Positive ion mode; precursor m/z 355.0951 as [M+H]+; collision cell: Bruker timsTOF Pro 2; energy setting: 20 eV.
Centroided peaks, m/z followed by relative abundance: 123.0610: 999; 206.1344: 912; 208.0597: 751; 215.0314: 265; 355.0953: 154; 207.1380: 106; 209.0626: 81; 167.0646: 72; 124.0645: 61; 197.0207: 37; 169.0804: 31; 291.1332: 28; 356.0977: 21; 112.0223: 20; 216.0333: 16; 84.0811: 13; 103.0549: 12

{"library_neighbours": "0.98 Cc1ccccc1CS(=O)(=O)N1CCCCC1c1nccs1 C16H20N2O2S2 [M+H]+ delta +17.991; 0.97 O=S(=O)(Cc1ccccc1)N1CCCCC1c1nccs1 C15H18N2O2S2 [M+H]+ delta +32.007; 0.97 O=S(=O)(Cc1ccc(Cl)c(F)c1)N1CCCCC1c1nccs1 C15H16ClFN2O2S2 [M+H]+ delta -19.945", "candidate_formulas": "C16H11FN6O3 (+0.4 ppm), C16H19FN2O2S2 (+1.8 ppm), C13H21Cl2FN4S (+8.5 ppm); 126 CHNOPSFCl formulas within 10 ppm", "formula": "C16H19FN2O2S2", "fragments": "208.0597 C11H11FNS+, 123.0610 C8H8F+", "rdbe": "8", "groups": "sulfonamide; benzene ring; piperidine; thiazole; aryl fluoride", "smiles": "Cc1ccc(CS(=O)(=O)N2CCCCC2c2nccs2)cc1F"}
